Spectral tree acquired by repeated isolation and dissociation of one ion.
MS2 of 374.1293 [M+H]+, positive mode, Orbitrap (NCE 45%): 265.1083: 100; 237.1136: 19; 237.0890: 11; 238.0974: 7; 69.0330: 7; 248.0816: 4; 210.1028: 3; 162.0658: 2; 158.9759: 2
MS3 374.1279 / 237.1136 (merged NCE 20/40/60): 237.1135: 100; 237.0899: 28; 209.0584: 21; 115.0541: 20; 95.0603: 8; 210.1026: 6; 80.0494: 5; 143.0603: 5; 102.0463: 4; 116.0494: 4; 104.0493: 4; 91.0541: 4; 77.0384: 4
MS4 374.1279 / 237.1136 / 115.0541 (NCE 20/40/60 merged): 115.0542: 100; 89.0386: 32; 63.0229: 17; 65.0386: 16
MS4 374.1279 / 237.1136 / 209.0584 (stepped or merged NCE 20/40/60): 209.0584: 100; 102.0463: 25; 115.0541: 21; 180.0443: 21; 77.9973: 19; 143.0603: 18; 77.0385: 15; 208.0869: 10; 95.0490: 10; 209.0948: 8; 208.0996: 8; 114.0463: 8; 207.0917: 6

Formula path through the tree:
C17H20N5O3S+, minus C3H7NO3S gives C14H13N4+
1. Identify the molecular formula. C17H19N5O3S
2. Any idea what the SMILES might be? S(=O)(=O)(N(C)C)N1CCc2c(nc3cc(-c4ccccc4)[nH]n3c2=O)C1
3. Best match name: N~6~,N~6~-DIMETHYL-9-OXO-2-PHENYL-5,7,8,9-TETRAHYDROPYRAZOLO[1,5-A]PYRIDO[3,4-D]PYRIMIDINE-6(1H)-SULFONAMIDE
